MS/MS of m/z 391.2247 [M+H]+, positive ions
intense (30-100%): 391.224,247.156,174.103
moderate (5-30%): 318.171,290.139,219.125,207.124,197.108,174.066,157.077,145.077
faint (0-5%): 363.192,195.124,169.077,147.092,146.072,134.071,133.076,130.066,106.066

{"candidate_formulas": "C20H35ClO5 (+0.3 ppm), C22H26N6O (+1.6 ppm), C12H32F2N8S2 (+3.8 ppm); 64 CHNOPSFCl formulas within 10 ppm", "formula": "C22H26N6O", "fragments": "290.139 C17H16N5+, 247.156 C13H19N4O+, 219.125 C11H15N4O+, 174.103 C10H12N3+, 145.077 C9H9N2+", "rdbe": "13", "smiles": "Cc1nc(C(=O)N(C)C)nc(N2CCC(Nc3ccnc4ccccc34)C2)c1C", "instrument": "Bruker timsTOF Pro 2", "collision_energy": "40 eV", "ccs": "196.2"}
